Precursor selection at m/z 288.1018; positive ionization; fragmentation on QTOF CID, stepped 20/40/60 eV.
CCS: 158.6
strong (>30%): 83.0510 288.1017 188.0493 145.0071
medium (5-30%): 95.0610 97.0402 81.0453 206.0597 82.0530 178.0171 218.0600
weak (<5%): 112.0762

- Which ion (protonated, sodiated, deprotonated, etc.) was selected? [M+H]+
- Write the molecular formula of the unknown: C11H17N3O4S
- What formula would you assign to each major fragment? 188.0493 C6H10N3O2S+; 145.0071 C4H5N2O2S+; 83.0510 C5H7O+
- What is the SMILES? Cn1nccc1S(=O)(=O)N1CCOCC12CCOC2
- Structure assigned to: 6-[(1-methyl-1H-pyrazol-5-yl)sulfonyl]-2,9-dioxa-6-azaspiro[4.5]decane
